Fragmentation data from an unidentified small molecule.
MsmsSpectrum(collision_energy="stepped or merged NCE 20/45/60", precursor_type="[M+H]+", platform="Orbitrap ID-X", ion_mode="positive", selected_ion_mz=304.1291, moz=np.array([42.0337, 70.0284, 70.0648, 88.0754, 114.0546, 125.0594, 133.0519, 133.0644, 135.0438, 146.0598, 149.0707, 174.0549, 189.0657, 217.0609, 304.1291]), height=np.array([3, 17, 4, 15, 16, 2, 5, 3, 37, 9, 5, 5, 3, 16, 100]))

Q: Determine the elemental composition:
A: C15H17N3O4
Q: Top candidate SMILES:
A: COc1ccc(-c2nnc(CC(=O)N3CCOCC3)o2)cc1
Q: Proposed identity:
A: 2-[5-(4-METHOXYPHENYL)-1,3,4-OXADIAZOL-2-YL]-1-(MORPHOLIN-4-YL)ETHAN-1-ONE
